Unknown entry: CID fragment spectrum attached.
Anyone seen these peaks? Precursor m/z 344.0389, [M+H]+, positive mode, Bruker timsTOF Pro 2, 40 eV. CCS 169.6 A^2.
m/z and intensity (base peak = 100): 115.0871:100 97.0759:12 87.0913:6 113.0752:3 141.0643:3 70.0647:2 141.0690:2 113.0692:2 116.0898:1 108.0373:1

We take [M+H]+, so the intact neutral weighs 344.0389 - 1.0073 = 343.0316 Da.
Elemental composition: C13H15BrFN3O2, -4.5 ppm, RDBE 7.
Observed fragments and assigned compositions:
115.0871 C5H11N2O+, loss of C8H5BrFNO
97.0759 C5H9N2+, loss of C8H7BrFNO2
87.0913 C4H11N2+, loss of C9H5BrFNO2
So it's CN1CCC(NC(=O)NCc2cc(F)cc(Br)c2)C1=O, which fits C13H15BrFN3O2.
